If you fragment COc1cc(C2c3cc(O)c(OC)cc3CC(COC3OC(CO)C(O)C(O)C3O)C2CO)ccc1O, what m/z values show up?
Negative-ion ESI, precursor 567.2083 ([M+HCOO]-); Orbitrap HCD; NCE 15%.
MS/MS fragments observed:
+++ [> 30 %] at m/z 521.201.
++ [5–30 %] at m/z 301.200, 265.143.
